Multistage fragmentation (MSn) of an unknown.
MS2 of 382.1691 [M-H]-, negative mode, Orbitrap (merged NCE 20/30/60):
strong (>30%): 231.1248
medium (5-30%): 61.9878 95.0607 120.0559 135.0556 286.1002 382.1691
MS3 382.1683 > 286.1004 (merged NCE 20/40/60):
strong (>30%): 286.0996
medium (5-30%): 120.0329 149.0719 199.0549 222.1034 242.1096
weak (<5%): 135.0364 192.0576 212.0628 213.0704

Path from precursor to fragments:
C20H21FN5O2- -(C5H8N2)-> C15H13FN3O2-
formula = C20H22FN5O2
smiles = CCCc1cc(=O)n(CC(=O)Nc2cccc(F)c2)c(-n2nc(C)cc2C)n1
